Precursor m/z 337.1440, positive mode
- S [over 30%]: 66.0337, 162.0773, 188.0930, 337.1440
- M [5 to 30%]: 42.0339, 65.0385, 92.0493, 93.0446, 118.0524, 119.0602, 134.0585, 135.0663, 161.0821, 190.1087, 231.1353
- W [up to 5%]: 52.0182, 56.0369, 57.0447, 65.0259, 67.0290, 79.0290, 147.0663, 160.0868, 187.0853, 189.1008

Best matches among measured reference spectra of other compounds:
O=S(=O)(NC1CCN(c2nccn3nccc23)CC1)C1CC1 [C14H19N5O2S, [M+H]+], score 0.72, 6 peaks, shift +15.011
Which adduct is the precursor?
[M+H]+
Q: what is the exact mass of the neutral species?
336.1368
State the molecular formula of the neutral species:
C14H20N6O2S
Connectivity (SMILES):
Cc1nnc2ccc(N3CC(CN(C)S(=O)(=O)C4CC4)C3)nn12
Assigned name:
N-methyl-N-[(1-{3-methyl-[1,2,4]triazolo[4,3-b]pyridazin-6-yl}azetidin-3-yl)methyl]cyclopropanesulfonamide
Which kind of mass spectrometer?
Orbitrap ID-X, MSn scans merged into one pseudo-MS2
Which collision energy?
NCE 20/40/45/60 merged
